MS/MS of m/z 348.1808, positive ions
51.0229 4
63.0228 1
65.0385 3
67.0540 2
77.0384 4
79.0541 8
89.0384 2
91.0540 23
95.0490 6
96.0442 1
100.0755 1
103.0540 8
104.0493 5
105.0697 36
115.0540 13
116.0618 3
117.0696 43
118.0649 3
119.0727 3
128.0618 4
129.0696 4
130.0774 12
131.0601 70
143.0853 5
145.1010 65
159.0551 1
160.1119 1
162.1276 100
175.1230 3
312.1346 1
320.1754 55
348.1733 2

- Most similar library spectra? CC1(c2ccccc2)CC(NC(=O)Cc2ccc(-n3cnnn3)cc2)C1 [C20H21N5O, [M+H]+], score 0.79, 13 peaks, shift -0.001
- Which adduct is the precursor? [M+H]+
- Formulas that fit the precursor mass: C9H23F2N7O5 (+1.9 ppm), C20H21N5O (-3.1 ppm), C13H26N5O4P (+3.7 ppm); 21 CHNOPSFCl formulas within 5 ppm
- Which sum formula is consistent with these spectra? C20H21N5O
- Major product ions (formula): 162.1276 C11H16N+, 145.1010 C11H13+, 117.0696 C9H9+, 105.0697 C8H9+, 91.0540 C7H7+
- Tentative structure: CCC1c2ccccc2CCN1C(=O)Cc1ccc(-n2cnnn2)cc1
- Instrument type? Orbitrap ID-X, MSn scans merged into one pseudo-MS2
- Collision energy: NCE 15/20/40/60 merged
